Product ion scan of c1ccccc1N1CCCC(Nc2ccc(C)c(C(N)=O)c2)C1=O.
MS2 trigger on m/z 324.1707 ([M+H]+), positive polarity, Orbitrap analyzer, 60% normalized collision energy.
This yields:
| m/z | rel. int. | ion |
|---|---|---|
| 93.057 | 90 | C6H7N+ |
| 104.049 | 143 | C7H6N+ |
| 105.057 | 186 | C7H7N+ |
| 106.065 | 193 | C7H8N+ |
| 117.057 | 78 | C8H7N+ |
| 118.065 | 116 | C8H8N+ |
| 130.065 | 135 | C9H8N+ |
| 131.073 | 128 | C9H9N+ |
| 132.081 | 130 | C9H10N+ |
| 143.073 | 78 | C10H9N+ |
| 144.081 | 197 | C10H10N+ |
| 145.089 | 246 | C10H11N+ |
| 146.097 | 559 | C10H12N+ |
| 158.096 | 165 | C11H12N+ |
| 160.076 | 212 | C10H10NO+ |
| 160.112 | 332 | C11H14N+ |
| 174.092 | 934 | C11H12NO+ |
| 175.099 | 999 | C11H13NO+ |
| 203.118 | 140 | C12H15N2O+ |
| 233.108 | 384 | C16H13N2+ |
